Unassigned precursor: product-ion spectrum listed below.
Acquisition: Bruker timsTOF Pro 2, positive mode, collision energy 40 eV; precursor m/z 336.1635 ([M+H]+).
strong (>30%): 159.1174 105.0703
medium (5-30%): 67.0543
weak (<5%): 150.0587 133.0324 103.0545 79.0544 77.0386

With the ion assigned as [M+H]+, the free molecule has mass 336.1635 - 1.0073 = 335.1562.
Of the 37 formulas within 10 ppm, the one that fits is C18H25NO3S (+2.1 ppm, RDBE 7).
Interpreting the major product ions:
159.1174 C12H15+, loss of C6H11NO3S
105.0703 C8H9+, loss of C10H17NO3S
67.0543 C5H7+, loss of C13H19NO3S
For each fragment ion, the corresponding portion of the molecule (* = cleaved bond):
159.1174 *C1(c2cccc(C)c2)CCCC1
67.0543 *C1(*)CCCC1
This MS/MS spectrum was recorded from Cc1cccc(C2(C(=O)NCC3CCS(=O)(=O)C3)CCCC2)c1, which has the formula C18H25NO3S.
